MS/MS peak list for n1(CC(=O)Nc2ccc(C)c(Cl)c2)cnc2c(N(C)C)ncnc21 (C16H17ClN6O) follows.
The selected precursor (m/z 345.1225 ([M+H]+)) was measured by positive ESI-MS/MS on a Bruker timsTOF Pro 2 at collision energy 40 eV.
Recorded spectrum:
mass	134.059	147.068	154.042	164.093	176.094	204.088	345.122
Relative	3	7	6	100	10	6	9
Collision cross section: 186.6
